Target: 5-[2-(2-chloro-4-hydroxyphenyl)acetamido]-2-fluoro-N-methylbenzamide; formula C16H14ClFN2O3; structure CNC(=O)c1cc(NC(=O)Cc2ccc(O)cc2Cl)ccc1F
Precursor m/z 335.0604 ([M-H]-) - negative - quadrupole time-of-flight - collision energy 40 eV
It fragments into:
ProductMz:
77.0399 105.0351 110.0400 121.0291 146.0255 147.0321 148.0407 167.0609 194.0596 212.0506 214.0679 222.0563 241.0532 242.0627 257.0738 299.0831
relative abundance:
2 3 3 4 16 48 100 5 5 5 14 79 5 48 2 8
